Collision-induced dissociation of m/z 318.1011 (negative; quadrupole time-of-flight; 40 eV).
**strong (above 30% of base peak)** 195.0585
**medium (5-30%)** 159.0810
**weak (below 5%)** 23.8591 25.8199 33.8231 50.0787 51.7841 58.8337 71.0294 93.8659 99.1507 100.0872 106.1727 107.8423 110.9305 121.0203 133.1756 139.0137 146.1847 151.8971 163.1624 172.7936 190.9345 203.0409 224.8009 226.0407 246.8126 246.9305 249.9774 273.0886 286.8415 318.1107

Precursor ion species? [M-H]-. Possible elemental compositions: C15H18N3O3P (-0.6 ppm), C16H18ClN3O2 (-1.2 ppm), C9H17F4N5OS (-1.9 ppm); 54 CHNOPSFCl formulas within 10 ppm. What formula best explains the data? C16H18ClN3O2. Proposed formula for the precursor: C16H17ClN3O2-. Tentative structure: Cn1cc(NC(=O)C2(c3cccc(Cl)c3)CCOCC2)cn1.
